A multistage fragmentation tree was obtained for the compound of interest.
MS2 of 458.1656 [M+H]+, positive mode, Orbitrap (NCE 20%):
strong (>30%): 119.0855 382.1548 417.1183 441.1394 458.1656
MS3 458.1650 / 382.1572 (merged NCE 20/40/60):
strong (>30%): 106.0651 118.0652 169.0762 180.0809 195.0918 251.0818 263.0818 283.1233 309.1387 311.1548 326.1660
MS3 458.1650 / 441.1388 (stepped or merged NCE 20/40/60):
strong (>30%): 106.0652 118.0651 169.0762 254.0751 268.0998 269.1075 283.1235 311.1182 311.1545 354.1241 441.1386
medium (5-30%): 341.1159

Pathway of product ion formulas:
C25H24N5O2S+, minus H3N gives C25H21N4O2S+
formula	C25H23N5O2S
name	bisindolylmaleimide IX
smiles	Cn1cc(C2=C(c3cn(CCCSC(=N)N)c4ccccc34)C(=O)NC2=O)c2ccccc21
